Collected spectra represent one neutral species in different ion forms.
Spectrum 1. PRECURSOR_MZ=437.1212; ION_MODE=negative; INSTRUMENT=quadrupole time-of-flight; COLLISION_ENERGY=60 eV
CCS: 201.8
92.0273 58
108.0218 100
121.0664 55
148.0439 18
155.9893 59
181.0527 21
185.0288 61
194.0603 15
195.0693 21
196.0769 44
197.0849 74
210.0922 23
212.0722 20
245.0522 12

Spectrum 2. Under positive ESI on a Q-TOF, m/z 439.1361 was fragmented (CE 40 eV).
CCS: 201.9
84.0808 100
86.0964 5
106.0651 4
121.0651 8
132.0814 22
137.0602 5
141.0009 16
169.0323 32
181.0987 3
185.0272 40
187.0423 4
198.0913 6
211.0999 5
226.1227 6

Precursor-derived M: 438.1285 from 437.1212 as [M-H]-, 438.1288 from 439.1361 as [M+H]+.
{"formula": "C20H26N2O5S2", "fragments": "from the [M-H]- precursor, 185.0288 C8H9O3S-; 148.0439 C5H10NO2S-; 121.0664 C8H9O-; 92.0273 C6H4O-", "smiles": "CCOc1ccc(S(=O)(=O)Nc2cc(S(=O)(=O)N3CCCCC3)ccc2C)cc1"}
